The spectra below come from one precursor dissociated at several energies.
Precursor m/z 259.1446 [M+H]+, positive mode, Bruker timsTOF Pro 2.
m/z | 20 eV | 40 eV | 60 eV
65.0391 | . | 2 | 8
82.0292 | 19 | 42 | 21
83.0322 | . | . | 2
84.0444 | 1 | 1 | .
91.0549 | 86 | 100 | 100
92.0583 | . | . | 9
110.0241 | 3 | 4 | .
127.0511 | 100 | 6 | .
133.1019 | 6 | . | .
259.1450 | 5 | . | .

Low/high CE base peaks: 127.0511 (C5H7N2O2+) / 91.0549 (C7H7+).
{"fragments": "127.0511 C5H7N2O2+, 91.0549 C7H7+, 82.0292 C4H4NO+", "formula": "C15H18N2O2", "smiles": "Cc1cc(C(=O)NC(C)CCc2ccccc2)on1"}
